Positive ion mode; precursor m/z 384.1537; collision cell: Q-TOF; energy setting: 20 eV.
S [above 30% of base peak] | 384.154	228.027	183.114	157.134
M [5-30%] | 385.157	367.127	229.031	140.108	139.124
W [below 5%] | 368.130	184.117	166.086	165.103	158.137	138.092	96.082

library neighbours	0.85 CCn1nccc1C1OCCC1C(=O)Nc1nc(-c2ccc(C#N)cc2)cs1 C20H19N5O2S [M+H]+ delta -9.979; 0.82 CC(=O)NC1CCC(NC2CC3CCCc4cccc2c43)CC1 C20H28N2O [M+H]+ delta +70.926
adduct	[M+H]+
candidate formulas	C18H20F3N3O3 (+2.0 ppm), C12H22FN5O8 (+3.1 ppm), C12H25F4N3O4S (-9.8 ppm); 100 CHNOPSFCl formulas within 10 ppm
formula	C18H20F3N3O3
fragments	367.127 C18H18F3N2O3+; 228.027 C10H5F3NO2+; 157.134 C8H17N2O+
smiles	NC(=O)CCC1CCCN(C(=O)c2cc3ccc(OC(F)(F)F)cc3[nH]2)C1
name	3-{1-[6-(trifluoromethoxy)-1H-indole-2-carbonyl]piperidin-3-yl}propanamide
